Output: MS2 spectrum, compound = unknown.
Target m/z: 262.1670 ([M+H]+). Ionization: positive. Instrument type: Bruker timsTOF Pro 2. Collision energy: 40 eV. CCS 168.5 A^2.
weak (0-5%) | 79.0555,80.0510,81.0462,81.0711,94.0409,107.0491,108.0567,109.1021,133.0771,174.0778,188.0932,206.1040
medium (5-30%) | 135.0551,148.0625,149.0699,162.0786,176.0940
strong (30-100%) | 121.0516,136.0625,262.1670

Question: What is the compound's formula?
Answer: C13H19N5O
Question: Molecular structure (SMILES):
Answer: CC1(C)CC(CNc2ccc3nncn3n2)CCO1
